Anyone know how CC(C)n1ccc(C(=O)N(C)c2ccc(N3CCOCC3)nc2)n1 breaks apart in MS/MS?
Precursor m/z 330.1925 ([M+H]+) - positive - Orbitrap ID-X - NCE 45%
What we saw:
strong (>30%): 155.082 150.103 [C8H12N3+] 95.024 [C4H3N2O+]
medium (5-30%): 194.129 [C10H16N3O+] 192.114 [C10H14N3O+] 137.071 [C7H9N2O+] 113.035 108.056 [C5H6N3+]
weak (<5%): 193.121 148.087 [C8H10N3+]
